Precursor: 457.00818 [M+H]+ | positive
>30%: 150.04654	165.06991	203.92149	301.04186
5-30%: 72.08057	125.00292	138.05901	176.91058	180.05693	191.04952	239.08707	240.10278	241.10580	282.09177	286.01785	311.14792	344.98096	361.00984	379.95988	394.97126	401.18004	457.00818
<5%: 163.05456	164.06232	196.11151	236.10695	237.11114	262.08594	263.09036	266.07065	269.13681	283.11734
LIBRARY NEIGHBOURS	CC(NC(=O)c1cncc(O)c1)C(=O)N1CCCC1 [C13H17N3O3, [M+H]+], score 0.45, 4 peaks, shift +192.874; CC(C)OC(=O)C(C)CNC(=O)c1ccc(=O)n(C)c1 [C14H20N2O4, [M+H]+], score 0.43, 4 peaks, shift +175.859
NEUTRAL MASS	456.0000
FORMULA	C17H15BrClFN4O3
FRAGMENTS	394.97126 C15H10BrClFN4O+, 379.95988 C15H9BrClFN3O+, 203.92149 C6H4BrClN+, 180.05693 C8H7FN3O+, 164.06232 C8H7FN3+
CLASS	Organoheterocyclic compounds / Benzimidazoles
SMILES	Clc1cc(Br)ccc1Nc1c(C(=O)NOCCO)cc2c(ncn2C)c1F
NAME	Selumetinib
INSTRUMENT	Orbitrap ID-X
COLLISION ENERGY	NCE 20/30/60 merged
